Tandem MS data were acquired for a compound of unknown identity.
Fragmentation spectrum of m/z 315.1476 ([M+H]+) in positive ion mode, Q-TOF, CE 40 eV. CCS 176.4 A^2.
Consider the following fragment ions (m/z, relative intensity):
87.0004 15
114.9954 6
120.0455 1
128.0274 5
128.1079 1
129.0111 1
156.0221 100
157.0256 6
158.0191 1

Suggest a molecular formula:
C15H23ClN2O3
Molecular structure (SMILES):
COc1ncc(CN2CC(C)(CO)C(C)(CO)C2)cc1Cl
